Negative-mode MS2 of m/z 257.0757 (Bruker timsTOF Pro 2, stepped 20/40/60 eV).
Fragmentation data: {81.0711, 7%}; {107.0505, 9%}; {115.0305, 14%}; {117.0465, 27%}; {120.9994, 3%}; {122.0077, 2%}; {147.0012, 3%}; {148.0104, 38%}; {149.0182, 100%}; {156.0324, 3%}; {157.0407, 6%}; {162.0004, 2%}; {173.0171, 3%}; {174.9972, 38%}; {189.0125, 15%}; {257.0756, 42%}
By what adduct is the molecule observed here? [M-H]-. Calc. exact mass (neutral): 258.0827. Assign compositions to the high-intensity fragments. 189.0125 C9H5N2OS-, 174.9972 C8H3N2OS-, 149.0182 C7H5N2S-, 148.0104 C7H4N2S-, 107.0505 C7H7O-. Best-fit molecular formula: C14H14N2OS. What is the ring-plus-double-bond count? 9. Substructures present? amide; benzene ring; alkyne. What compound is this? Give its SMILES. C#CCCCCC(=O)Nc1ccc2sncc2c1. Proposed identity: N-(1,2-benzothiazol-5-yl)hept-6-ynamide.
